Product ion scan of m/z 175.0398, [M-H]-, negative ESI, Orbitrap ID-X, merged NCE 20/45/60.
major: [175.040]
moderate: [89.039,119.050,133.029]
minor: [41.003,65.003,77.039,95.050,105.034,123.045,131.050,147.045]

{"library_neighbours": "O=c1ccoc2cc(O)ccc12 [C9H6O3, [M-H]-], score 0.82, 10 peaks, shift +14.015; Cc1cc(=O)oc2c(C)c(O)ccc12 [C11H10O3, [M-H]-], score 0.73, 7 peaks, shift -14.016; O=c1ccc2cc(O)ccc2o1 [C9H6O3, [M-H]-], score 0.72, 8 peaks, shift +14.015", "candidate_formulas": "C8H10F2S (-0.3 ppm), C10H8O3 (-1.5 ppm), C5H9ClN4O (+3.3 ppm)", "formula": "C10H8O3", "fragments": "147.045 C9H7O2-, 133.029 C8H5O2-, 119.050 C8H7O-", "class": "Coumarins and derivatives / Hydroxycoumarins", "groups": "phenol, benzene ring", "name": "4-methylumbelliferone", "smiles": "Cc1cc(=O)oc2cc(O)ccc12", "reported_from": "Ferula fukanensis"}
